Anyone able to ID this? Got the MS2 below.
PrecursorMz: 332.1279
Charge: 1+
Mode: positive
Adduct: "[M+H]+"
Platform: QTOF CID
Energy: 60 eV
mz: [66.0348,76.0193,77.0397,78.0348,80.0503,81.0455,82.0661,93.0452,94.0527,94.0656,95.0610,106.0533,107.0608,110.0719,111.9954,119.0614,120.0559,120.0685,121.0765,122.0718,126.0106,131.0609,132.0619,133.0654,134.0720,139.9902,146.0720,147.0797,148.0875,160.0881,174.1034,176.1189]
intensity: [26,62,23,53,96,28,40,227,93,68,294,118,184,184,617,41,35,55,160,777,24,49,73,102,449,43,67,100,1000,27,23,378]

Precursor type [M+H]+; M(neutral) = 332.1279 - 1.0073 = 331.1206 Da.
Of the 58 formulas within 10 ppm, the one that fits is C16H18ClN5O (+1.9 ppm, RDBE 10).
Taking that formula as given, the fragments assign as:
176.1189 C10H14N3+, loss of C6H5ClN2O
148.0875 C8H10N3+, loss of C8H9ClN2O
134.0720 C7H8N3+, loss of C9H11ClN2O
122.0718 C6H8N3+, loss of C10H11ClN2O
111.9954 C5H3ClN+, loss of C11H16N4O
110.0719 C5H8N3+, loss of C11H11ClN2O
107.0608 C6H7N2+, loss of C10H12ClN3O
95.0610 C5H7N2+, loss of C11H12ClN3O
93.0452 C5H5N2+, loss of C11H14ClN3O
Our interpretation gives 5-chloro-N-[1-(6-methylpyridazin-3-yl)piperidin-3-yl]pyridine-2-carboxamide (C16H18ClN5O): Cc1ccc(N2CCCC(NC(=O)c3ccc(Cl)cn3)C2)nn1
